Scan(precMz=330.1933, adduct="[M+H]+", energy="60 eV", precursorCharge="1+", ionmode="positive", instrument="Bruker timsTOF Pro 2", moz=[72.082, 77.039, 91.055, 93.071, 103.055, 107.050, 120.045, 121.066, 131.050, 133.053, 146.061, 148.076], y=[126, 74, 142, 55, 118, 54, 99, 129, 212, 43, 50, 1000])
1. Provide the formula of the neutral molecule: C17H23N5O2
2. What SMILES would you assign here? CN(C)CCn1ccc(NC(=O)C2NCCOc3ccccc32)n1
